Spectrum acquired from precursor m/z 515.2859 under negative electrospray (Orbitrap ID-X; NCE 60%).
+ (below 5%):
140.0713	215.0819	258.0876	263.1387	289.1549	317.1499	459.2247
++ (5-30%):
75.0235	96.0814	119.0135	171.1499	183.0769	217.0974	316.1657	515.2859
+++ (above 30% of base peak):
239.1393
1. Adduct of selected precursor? [M-H]-
2. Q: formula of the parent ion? C27H39N4O6-
3. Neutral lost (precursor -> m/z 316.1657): C10H17NO3
4. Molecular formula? C27H40N4O6
5. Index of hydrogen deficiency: 10
6. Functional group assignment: imide; urea
7. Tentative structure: CCCCN1C(=O)C(=CC=CC2C(=O)N(CCCC)C(=O)N(CCCC)C2=O)C(=O)N(CCCC)C1=O
8. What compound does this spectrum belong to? DiBAC4(3)
